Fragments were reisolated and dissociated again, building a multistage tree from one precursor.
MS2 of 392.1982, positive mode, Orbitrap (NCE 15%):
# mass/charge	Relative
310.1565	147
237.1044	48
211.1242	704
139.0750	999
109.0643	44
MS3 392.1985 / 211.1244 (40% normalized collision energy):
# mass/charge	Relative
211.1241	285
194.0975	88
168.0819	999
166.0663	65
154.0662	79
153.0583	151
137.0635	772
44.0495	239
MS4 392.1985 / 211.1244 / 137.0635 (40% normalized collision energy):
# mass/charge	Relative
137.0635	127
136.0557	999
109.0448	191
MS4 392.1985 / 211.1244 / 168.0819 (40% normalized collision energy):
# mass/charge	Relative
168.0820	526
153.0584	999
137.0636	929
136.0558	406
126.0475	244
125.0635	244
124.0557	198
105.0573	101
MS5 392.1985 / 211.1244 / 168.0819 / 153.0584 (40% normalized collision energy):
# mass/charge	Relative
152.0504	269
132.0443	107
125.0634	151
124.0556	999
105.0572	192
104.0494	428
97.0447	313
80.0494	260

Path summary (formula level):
C20H27FN3O4+, minus C9H11NO3 gives C11H16FN2O+, minus C3H8NO gives C8H8FN+
C20H27FN3O4+, minus C9H11NO3 gives C11H16FN2O+, minus C2H5N gives C9H11FNO+, minus CH3 gives C8H8FNO+
adduct: [M+H]+
formula: C20H26FN3O4
smiles: COCC(NC(=O)N1CCN(c2ccc(F)c(OC)c2)CC1)c1ccc(C)o1
